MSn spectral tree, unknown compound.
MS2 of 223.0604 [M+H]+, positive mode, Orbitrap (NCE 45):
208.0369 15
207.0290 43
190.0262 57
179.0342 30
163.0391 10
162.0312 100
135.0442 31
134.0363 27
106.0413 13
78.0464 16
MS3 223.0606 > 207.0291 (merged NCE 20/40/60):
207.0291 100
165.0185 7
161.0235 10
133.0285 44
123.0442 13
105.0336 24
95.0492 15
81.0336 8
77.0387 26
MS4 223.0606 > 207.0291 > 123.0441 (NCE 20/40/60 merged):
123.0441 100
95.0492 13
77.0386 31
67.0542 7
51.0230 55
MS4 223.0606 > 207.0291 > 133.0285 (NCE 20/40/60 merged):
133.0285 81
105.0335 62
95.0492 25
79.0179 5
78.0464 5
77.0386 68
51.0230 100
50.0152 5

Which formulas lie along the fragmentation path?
C11H11O5+ -(CH4)-> C10H7O5+ -(C2H2O3)-> C8H5O2+
FORMULA	C11H10O5
CLASS	Coumarins and derivatives / Hydroxycoumarins
NP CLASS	Shikimates and Phenylpropanoids > Coumarins > Simple coumarins
SMILES	COc1cc2ccc(=O)oc2c(OC)c1O
NAME	Isofraxidin
